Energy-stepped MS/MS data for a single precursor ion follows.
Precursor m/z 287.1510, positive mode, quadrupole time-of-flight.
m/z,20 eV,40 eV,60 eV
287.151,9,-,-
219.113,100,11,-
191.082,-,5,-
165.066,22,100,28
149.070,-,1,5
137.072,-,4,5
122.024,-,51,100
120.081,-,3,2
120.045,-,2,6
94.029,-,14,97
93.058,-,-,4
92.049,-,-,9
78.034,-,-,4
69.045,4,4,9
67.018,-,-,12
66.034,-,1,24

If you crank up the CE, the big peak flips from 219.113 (C12H15N2O2+) to 122.024 (C6H4NO2+).
adduct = [M+H]+
formula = C15H18N4O2
smiles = O=C(NCCn1ccnc1)c1ccnc(OC2CCC2)c1
name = 2-cyclobutoxy-N-[2-(1H-imidazol-1-yl)ethyl]pyridine-4-carboxamide
